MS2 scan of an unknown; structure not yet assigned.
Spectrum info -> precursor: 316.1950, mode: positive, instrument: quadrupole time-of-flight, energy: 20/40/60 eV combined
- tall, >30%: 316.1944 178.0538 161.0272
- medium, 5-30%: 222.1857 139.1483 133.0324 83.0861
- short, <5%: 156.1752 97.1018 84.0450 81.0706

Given [M+H]+, one obtains M = 316.1950 - 1.0073 = 315.1877 Da.
Of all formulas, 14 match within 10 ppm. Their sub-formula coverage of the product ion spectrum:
C16H27ClFN3 -0.1 ppm, 82%
C14H23F2N5O +2.1 ppm, 100%
C16H29NO3S +2.9 ppm, 100%
C17H22FN5 +5.7 ppm, 98%
C13H27F2NO5 +6.3 ppm, 37%
Product-ion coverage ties C16H29NO3S with C14H23F2N5O; formula assigned as C16H29NO3S (+2.9 ppm, RDBE 3).
Assigned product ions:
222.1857 C14H24NO+, loss of C2H6O2S
178.0538 C6H12NO3S+, loss of C10H18
161.0272 C6H9O3S+, loss of C10H21N
139.1483 C10H19+, loss of C6H11NO3S
133.0324 C5H9O2S+, loss of C11H21NO
83.0861 C6H11+, loss of C10H19NO3S
Here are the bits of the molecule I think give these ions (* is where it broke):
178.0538 *NC(=O)CC1CCS(=O)(=O)C1
161.0272 *C(=O)CC1CCS(=O)(=O)C1
139.1483 *C1CC(C)(C)CC(C)(C)C1
133.0324 *CC1CCS(=O)(=O)C1
Taken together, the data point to CC1(C)CC(NC(=O)CC2CCS(=O)(=O)C2)CC(C)(C)C1 (C16H29NO3S).
